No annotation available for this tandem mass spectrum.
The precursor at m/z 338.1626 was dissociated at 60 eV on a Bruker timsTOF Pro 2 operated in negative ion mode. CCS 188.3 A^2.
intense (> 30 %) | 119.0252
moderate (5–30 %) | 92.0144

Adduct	[M-H]-
Formula	C18H21N5O2
Smiles	c1(C(=O)N2CCC(Oc3ccc(C#N)cn3)C2)cc(C(C)(C)C)n[nH]1
Name	6-{[1-(3-tert-butyl-1H-pyrazole-5-carbonyl)pyrrolidin-3-yl]oxy}pyridine-3-carbonitrile
